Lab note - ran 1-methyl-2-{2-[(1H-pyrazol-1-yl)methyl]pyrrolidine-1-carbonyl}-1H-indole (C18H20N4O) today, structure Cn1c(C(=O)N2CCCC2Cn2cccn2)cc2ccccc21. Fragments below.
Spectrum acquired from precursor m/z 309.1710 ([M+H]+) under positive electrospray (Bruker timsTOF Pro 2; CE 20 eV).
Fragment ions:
309.171	13
241.134	75
178.098	12
158.061	100
